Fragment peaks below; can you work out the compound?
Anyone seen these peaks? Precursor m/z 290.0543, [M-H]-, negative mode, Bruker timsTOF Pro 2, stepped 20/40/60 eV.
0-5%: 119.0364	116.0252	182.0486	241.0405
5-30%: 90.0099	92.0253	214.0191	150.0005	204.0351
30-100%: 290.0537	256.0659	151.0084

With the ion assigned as [M-H]-, the free molecule has mass 290.0543 + 1.0073 = 291.0616.
Mass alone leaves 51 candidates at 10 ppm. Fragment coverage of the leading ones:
C13H19Cl2NS +0.2 ppm, 70%
C7H16F2N3O3PS -0.8 ppm, 65%
C12H13N5S2 +1.2 ppm, 97%
C11H15ClFN3OS +2.5 ppm, 69%
C10H15FN3O2PS +3.1 ppm, 69%
m/z 119.0364 is explained by C12H13N5S2 as C5H3N4-; no subformula of C13H19Cl2NS matches it.
Fragment-based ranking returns C12H13N5S2; error = +1.2 ppm, RDBE = 9.
Diagnostic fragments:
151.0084 C5H3N4S-, loss of C7H9NS
150.0005 C5H2N4S-, loss of C7H10NS
119.0364 C5H3N4-, loss of C7H9NS2
92.0253 C4H2N3-, loss of C8H10N2S2
90.0099 C4N3-, loss of C8H12N2S2
Fragments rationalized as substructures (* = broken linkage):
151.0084 *Sc1ncc(C#N)c(N)n1
150.0005 *Sc1ncc(C#N)c(N)n1
119.0364 *c1ncc(C#N)c(N)n1
92.0253 *c1ncc(*)c(N)n1
Verdict: 4-amino-2-{[(2-propyl-1,3-thiazol-4-yl)methyl]sulfanyl}pyrimidine-5-carbonitrile, formula C12H13N5S2, SMILES CCCc1nc(CSc2ncc(C#N)c(N)n2)cs1.
